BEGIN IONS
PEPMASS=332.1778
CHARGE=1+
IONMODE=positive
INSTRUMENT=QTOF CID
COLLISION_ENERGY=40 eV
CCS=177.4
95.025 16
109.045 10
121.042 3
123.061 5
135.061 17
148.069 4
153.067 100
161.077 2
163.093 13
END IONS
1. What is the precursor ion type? [M+H]+
2. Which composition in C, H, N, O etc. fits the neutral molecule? C18H22FN3O2
3. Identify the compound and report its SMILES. N1(C(=O)c2ccn(CCOC)n2)CC(C)CC1c1ccccc1F
